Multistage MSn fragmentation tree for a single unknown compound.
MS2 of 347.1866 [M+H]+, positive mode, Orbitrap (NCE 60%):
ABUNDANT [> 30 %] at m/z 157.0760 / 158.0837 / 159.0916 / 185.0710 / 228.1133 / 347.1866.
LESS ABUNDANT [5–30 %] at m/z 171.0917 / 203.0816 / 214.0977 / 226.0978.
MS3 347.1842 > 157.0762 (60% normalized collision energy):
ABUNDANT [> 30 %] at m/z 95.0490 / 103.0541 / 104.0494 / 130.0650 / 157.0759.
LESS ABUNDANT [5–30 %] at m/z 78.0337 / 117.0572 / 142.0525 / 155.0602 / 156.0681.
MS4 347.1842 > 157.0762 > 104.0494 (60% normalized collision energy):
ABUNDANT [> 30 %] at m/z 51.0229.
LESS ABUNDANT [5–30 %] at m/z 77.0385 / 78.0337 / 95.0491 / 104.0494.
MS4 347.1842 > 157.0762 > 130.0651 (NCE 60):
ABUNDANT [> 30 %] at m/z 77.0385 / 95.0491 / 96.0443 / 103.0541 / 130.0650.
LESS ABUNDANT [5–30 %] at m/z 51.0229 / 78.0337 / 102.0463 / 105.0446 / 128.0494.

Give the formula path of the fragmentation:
C21H23N4O+ -(C11H14N2O)-> C10H9N2+ -(C3H3N)-> C7H6N+
C21H23N4O+ -(C11H14N2O)-> C10H9N2+ -(CHN)-> C9H8N+
- Write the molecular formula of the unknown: C21H22N4O
- Any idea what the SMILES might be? Cn1cc(-c2ccncc2)cc1C(=O)N1CCN(c2ccccc2)CC1
